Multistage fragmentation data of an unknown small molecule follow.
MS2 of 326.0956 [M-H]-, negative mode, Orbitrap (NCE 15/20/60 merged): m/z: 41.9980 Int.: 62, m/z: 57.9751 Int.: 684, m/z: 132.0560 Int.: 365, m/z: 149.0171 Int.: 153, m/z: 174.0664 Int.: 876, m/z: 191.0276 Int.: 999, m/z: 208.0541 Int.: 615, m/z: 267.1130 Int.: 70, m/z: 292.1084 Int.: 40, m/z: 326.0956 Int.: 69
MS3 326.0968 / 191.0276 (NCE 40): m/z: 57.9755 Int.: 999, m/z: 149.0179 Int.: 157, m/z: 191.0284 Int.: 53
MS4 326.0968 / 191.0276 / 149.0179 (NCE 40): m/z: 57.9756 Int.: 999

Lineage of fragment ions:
C17H16N3O2S-, minus C8H9NO gives C9H7N2OS-, minus C2H2O gives C7H5N2S-
Formula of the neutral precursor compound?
C17H17N3O2S
Structure, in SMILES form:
N(C(C)=O)c1cccc(NC(=S)NC(=O)Cc2ccccc2)c1
